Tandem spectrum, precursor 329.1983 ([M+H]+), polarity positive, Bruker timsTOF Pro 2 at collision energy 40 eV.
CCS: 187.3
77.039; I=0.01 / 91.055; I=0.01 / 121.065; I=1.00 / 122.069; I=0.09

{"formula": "C18H24N4O2", "rdbe": "9", "groups": "amide, methoxy, secondary amine, benzene ring, pyrrolidine, pyrazole", "smiles": "CNCC1CCN(C(=O)c2cnn(Cc3ccc(OC)cc3)c2)C1"}
